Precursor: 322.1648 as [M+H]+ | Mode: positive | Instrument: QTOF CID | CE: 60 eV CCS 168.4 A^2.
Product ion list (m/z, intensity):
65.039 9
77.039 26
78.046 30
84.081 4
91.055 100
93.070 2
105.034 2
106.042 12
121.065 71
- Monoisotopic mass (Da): 321.1576
- Parent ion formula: C17H24NO5+
- Exercise: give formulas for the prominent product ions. 121.065 C8H9O+, 106.042 C7H6O+, 91.055 C7H7+, 78.046 C6H6+, 77.039 C6H5+
- What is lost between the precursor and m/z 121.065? C9H15NO4
- So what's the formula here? C17H23NO5
- Top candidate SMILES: COc1cccc(COC(C)C(=O)N2CCCCC2C(=O)O)c1
